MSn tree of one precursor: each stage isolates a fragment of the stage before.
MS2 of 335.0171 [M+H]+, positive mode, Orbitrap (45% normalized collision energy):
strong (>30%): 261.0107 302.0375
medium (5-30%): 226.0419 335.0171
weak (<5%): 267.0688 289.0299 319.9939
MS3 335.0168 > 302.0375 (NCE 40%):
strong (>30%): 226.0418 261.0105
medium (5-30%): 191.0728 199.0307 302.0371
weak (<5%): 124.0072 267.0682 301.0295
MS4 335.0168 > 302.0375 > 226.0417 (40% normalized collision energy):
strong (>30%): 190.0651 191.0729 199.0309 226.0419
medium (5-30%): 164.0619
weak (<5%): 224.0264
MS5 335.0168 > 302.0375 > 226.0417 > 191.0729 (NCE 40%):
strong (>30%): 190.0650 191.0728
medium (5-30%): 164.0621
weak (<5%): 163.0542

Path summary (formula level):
C16H13Cl2N2S+ -(HS)-> C16H12Cl2N2+ -(C2H3ClN)-> C14H9ClN+ -(Cl)-> C14H9N+
Question: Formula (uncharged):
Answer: C16H12Cl2N2S
Question: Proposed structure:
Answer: CN1C(=S)CN=C(c2ccccc2Cl)c2cc(Cl)ccc21
